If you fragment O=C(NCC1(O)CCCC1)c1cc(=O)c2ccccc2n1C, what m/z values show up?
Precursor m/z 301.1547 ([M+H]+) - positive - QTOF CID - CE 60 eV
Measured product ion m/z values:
[160.076, 1.000]
[144.045, 0.548]
[130.066, 0.513]
[117.058, 0.462]
[159.068, 0.462]
[145.052, 0.337]
[158.061, 0.238]
[77.039, 0.225]
CCS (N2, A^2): 174.4
